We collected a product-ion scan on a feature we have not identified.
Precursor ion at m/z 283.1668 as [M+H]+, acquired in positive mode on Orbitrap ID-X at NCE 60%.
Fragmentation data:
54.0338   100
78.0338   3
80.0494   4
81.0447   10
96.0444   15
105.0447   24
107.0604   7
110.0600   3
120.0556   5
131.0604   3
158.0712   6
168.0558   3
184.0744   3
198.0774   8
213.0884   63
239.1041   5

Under [M+H]+, neutral M equals 283.1668 - 1.0073 = 282.1595 Da.
Got 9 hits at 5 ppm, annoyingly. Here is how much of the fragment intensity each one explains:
C17H21F3 0.0 ppm, 26%
C12H27O5P -0.3 ppm, 26%
C15H18N6 +0.8 ppm, 93%
C11H23FN2O5 +1.5 ppm, 30%
C12H19FN6O -3.2 ppm, 66%
We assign C15H18N6, which fits the MS/MS peaks best (+0.8 ppm; RDBE = 10).
Breaking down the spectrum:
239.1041 C12H11N6+, loss of C3H8
213.0884 C10H9N6+, loss of C5H10
198.0774 C10H8N5+, loss of C5H11N
80.0494 C5H6N+, loss of C10H13N5
54.0338 C3H4N+, loss of C12H15N5
Candidate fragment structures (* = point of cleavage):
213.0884 *Nc1ccc2nnc(-c3ccccn3)n2n1
198.0774 *c1ccc2nnc(-c3ccccn3)n2n1
80.0494 *c1ccccn1
Solution: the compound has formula C15H18N6 and SMILES CCC(CC)Nc1ccc2nnc(-c3ccccn3)n2n1.
